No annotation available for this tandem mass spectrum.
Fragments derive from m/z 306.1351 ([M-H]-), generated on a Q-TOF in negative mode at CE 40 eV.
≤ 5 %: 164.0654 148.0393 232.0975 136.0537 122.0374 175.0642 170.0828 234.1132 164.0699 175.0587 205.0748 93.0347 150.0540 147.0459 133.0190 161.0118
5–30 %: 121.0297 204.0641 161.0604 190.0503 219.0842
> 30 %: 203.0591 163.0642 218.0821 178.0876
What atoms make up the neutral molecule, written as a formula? C16H21NO5
Write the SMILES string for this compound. CCN(Cc1ccc(OC)c(OC)c1)C(=O)C1CC1C(=O)O
